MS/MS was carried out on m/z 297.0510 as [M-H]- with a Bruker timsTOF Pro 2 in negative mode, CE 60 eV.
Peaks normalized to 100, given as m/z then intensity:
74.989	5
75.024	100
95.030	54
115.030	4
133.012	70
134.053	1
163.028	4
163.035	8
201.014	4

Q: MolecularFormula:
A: C16H11FN2OS
Q: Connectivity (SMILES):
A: O=C(Nc1nc(-c2ccccc2)cs1)c1ccccc1F
